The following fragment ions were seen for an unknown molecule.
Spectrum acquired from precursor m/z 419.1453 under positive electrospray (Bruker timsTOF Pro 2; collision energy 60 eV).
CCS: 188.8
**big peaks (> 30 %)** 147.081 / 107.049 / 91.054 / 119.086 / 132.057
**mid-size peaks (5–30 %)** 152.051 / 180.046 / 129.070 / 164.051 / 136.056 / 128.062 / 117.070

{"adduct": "[M+H]+", "formula": "C21H23FN2O4S", "smiles": "CCOc1ccc(C2CCCN2S(=O)(=O)c2cc3c(cc2F)NC(=O)CC3)cc1"}
